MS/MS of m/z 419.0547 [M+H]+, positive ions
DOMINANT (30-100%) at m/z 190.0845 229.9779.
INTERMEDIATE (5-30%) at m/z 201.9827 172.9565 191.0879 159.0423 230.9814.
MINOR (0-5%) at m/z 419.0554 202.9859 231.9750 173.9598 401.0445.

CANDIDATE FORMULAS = C18H15Cl2F3N2O2 (+2.8 ppm), C14H15F5N2O3S2 (+7.2 ppm), C27H8F2O3 (+7.8 ppm), C21H16F2O3S2 (-8.3 ppm); 315 CHNOPSFCl formulas within 10 ppm
FORMULA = C18H15Cl2F3N2O2
FRAGMENTS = 229.9779 C9H6Cl2NO2+; 190.0845 C9H11F3N+; 159.0423 C8H6F3+
GROUPS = amide, benzene ring, trifluoromethyl, aryl chloride
SMILES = c1cc(C(F)(F)F)ccc1CN(C)C(=O)CNC(=O)c1ccc(Cl)cc1Cl
INSTRUMENT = Bruker timsTOF Pro 2
COLLISION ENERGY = 20 eV
CCS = 190.2
